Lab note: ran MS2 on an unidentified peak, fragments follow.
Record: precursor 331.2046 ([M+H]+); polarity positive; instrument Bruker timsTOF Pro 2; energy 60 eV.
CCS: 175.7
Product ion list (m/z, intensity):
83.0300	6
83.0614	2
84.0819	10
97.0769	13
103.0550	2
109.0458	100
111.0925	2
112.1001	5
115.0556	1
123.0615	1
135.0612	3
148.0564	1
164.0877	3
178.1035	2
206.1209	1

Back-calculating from [M+H]+, 331.2046 - 1.0073 yields a neutral mass of 330.1973 Da.
For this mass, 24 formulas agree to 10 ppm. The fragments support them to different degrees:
C17H23FN6 +1.5 ppm, 99%
C14H24F2N6O -1.9 ppm, 99%
C14H27FN6S -8.7 ppm, 98%
Candidate C17H23FN6 preferred (+1.5 ppm, RDBE 9); candidates such as C14H24F2N6O achieve the same coverage only with more heteroatom kinds.
Peak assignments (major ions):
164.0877 C10H11FN+, loss of C7H13N5
135.0612 C9H8F+, loss of C8H16N6
112.1001 C6H12N2+, loss of C11H12FN4
109.0458 C7H6F+, loss of C10H18N6; fluorobenzyl
97.0769 C5H9N2+, loss of C12H15FN4
84.0819 C5H10N+, loss of C12H14FN5
Annotated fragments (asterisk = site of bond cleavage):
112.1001 *C(C)N1CCN(*)CC1
109.0458 *Cc1cccc(F)c1
97.0769 *CN1CCN(*)CC1
Output: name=1-[1-(1-cyclopropyl-1H-1,2,3,4-tetrazol-5-yl)ethyl]-4-[(3-fluorophenyl)methyl]piperazine; formula=C17H23FN6; smiles=CC(c1nnnn1C1CC1)N1CCN(Cc2cccc(F)c2)CC1
